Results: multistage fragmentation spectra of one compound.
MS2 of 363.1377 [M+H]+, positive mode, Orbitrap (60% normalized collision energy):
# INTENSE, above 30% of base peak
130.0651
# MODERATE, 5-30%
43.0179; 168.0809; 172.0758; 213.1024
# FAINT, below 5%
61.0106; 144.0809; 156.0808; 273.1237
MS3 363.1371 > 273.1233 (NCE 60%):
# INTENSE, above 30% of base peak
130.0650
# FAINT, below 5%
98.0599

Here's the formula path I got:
C18H23N2O4S+ -(C3H6OS)-> C15H17N2O3+
Q: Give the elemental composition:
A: C18H22N2O4S
Q: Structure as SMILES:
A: COC(=O)C(CCSC)NC(=O)Cn1cc(C(C)=O)c2ccccc21
